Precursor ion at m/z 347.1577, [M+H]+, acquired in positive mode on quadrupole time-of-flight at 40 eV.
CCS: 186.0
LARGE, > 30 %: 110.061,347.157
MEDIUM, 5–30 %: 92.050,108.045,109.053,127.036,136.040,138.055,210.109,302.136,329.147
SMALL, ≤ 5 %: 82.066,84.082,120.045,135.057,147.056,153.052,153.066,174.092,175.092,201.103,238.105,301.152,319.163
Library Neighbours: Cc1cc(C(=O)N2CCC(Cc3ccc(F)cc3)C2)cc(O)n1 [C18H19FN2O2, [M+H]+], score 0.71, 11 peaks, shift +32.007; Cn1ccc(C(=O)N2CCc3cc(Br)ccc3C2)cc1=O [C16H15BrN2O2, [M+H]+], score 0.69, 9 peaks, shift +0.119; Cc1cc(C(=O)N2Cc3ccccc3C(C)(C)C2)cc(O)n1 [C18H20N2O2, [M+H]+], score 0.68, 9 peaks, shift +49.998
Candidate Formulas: C19H20F2N2O2 (+3.3 ppm), C14H26F3O4P (-4.8 ppm), C22H19FN2O (+6.6 ppm), C14H20F6N2O (+7.1 ppm); 67 CHNOPSFCl formulas within 10 ppm
Formula: C19H20F2N2O2
Diagnostic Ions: 84.082 = tetrahydropyridinium (piperidine type)
Groups: amide, benzene ring, pyridine, piperidine, aryl fluoride
Smiles: Cc1cc(C(=O)N2CCC(Cc3ccc(F)c(F)c3)CC2)cc(O)n1
Name: 4-{4-[(3,4-difluorophenyl)methyl]piperidine-1-carbonyl}-6-methylpyridin-2-ol
